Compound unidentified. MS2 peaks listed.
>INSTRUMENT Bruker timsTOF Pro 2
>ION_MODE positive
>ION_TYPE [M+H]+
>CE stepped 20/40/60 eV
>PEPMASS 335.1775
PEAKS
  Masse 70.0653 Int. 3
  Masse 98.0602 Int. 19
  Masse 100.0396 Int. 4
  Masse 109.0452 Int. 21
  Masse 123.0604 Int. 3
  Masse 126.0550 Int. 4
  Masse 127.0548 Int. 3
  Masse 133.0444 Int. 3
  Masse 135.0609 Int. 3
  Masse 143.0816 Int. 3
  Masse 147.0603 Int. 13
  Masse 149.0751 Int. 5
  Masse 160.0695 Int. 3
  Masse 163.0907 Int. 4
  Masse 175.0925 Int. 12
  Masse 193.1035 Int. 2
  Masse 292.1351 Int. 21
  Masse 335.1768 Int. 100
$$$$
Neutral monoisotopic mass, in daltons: 334.1693. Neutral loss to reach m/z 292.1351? C2H5N. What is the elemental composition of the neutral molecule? C18H23FN2O3. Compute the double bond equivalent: 8. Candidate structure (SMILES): CN1CC(C(=O)NCC2(c3cccc(F)c3)CCOCC2)CC1=O.
